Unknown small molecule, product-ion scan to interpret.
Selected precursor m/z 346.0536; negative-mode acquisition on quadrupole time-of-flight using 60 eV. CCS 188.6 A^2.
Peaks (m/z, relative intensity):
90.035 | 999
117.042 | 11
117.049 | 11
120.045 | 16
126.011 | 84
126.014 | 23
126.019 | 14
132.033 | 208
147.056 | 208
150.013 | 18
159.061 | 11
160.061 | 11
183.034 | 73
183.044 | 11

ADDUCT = [M-H]-
FORMULA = C15H14ClN5OS
SMILES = CNC(=O)c1ccc(NCc2nc(-c3cccs3)n[nH]2)cc1Cl
